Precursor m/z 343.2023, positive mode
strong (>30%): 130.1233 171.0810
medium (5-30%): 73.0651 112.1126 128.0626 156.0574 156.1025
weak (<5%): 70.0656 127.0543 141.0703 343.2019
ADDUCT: [M+H]+
FORMULA: C20H26N2O3
GROUPS: alcohol, methoxy, urea, benzene ring
NAME: 3-cyclopropyl-3-(4-hydroxybutyl)-1-[(6-methoxynaphthalen-2-yl)methyl]urea
SMILES: COc1ccc2cc(CNC(=O)N(CCCCO)C3CC3)ccc2c1
INSTRUMENT: Bruker timsTOF Pro 2
COLLISION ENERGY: 20/40/60 eV combined
CCS: 188.9
